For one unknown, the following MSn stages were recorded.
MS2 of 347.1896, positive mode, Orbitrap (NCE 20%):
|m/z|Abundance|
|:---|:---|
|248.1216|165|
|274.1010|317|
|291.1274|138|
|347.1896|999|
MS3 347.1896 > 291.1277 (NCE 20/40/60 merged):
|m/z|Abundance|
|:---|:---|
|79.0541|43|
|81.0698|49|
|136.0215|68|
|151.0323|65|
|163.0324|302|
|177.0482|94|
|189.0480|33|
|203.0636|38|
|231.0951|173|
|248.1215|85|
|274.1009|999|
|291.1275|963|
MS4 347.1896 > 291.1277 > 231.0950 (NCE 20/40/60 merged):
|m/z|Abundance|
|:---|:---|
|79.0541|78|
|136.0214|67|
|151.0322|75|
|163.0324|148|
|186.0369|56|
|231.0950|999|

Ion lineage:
C18H27N4OS+ -(C4H8)-> C14H19N4OS+ -(CH4N2O)-> C13H15N2S+
ADDUCT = [M+H]+
FORMULA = C18H26N4OS
SMILES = CC(C)(C)NC(=O)NCC1CCN(c2nc3ccccc3s2)CC1
